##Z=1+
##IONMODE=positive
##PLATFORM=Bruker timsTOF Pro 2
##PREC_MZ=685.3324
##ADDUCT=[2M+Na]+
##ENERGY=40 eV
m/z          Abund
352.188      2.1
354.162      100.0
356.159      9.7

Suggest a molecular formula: C18H25N3OS.
